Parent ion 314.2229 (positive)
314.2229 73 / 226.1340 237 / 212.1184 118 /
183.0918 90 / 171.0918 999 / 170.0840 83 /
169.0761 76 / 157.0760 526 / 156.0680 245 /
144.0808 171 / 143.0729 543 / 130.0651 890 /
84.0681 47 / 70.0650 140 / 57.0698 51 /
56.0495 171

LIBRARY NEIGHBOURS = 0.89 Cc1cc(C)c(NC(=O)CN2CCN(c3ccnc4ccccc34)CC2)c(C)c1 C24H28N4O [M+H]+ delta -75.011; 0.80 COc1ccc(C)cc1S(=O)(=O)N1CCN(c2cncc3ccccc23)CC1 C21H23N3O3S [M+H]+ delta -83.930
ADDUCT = [M+H]+
CANDIDATE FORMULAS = C19H27N3O (+0.7 ppm), C16H28FN3O2 (-3.0 ppm), C17H32NO2P (-4.6 ppm), C14H27F4N3 (+4.8 ppm); 6 CHNOPSFCl formulas within 5 ppm
FORMULA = C19H27N3O
PRECURSOR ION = C19H28N3O+
FRAGMENTS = 226.1340 C14H16N3+, 212.1184 C13H14N3+, 171.0918 C11H11N2+, 157.0760 C10H9N2+, 156.0680 C10H8N2+, 130.0651 C9H8N+, 70.0650 C4H8N+, 56.0495 C3H6N+
SMILES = C1CN(c2ccnc3ccccc23)CCN1CC(O)C(C)(C)C
NAME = 3,3-dimethyl-1-[4-(quinolin-4-yl)piperazin-1-yl]butan-2-ol
INSTRUMENT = Orbitrap ID-X
COLLISION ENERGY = NCE 60%
